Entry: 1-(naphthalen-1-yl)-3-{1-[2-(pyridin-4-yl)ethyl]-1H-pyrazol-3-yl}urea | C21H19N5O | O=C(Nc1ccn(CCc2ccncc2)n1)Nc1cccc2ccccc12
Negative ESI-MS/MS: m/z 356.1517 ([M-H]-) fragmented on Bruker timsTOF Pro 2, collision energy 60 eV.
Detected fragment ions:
peak_mz,Rel. Int.,label
142.067,100,C10H8N-
82.042,63,C3H4N3-
81.036,2,
Ion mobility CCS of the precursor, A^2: 198.1
